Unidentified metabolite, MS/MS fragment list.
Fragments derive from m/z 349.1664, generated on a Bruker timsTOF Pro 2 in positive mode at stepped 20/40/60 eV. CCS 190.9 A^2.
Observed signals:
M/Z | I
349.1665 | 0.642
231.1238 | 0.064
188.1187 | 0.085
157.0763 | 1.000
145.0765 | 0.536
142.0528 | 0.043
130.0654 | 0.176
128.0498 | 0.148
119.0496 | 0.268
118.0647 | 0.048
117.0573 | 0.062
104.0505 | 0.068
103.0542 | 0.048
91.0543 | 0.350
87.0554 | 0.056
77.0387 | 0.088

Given [M+H]+, one obtains M = 349.1664 - 1.0073 = 348.1591 Da.
My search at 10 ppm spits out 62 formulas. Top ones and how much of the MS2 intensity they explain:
C20H20N4O2 +1.4 ppm, 98%
C17H21FN4O3 -1.9 ppm, 100%
C15H21ClN8 +3.9 ppm, 96%
C13H17FN10O +5.9 ppm, 100%
Candidates C20H20N4O2 and C17H21FN4O3 share identical fragment coverage; final call C20H20N4O2 (+1.4 ppm, RDBE 13).
Given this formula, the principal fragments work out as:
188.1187 C11H14N3+, loss of C9H7NO2
157.0763 C10H9N2+, loss of C10H12N2O2
145.0765 C9H9N2+, loss of C11H12N2O2
130.0654 C9H8N+, loss of C11H13N3O2
128.0498 C9H6N+, loss of C11H15N3O2
119.0496 C8H7O+, loss of C12H14N4O
104.0505 C7H6N+, loss of C13H15N3O2
91.0543 C7H7+, loss of C13H14N4O2; benzyl/tropylium
77.0387 C6H5+, loss of C14H16N4O2; phenyl
Give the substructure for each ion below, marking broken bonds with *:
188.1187 *N(C)Cc1cnn(-c2ccccc2)c1
157.0763 *Cc1cnn(-c2ccccc2)c1
145.0765 *c1cnn(-c2ccccc2)c1
119.0496 *C1COc2ccccc21
Structure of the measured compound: 1-(2,3-dihydro-1-benzofuran-3-yl)-3-methyl-3-[(1-phenyl-1H-pyrazol-4-yl)methyl]urea, C20H20N4O2, CN(Cc1cnn(-c2ccccc2)c1)C(=O)NC1COc2ccccc21.
Positional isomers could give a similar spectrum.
